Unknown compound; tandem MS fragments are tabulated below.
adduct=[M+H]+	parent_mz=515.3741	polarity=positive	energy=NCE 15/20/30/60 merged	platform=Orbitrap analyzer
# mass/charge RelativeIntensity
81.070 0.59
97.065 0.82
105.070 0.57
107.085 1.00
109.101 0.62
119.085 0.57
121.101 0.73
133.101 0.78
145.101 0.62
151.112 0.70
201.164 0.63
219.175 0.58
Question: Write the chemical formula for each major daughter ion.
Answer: 133.101 C10H13+, 107.085 C8H11+, 97.065 C6H9O+
Question: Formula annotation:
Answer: C32H50O5
Question: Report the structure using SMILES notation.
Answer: C12C(O)CC3=C(C(C)CC(OC(C)=O)C4OC4(C)C)CCC3(C)C1(C)CCC1C(C)(C)C(=O)CCC12C
Question: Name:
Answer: Alisol B 23-acetate
Question: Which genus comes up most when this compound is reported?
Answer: Alisma
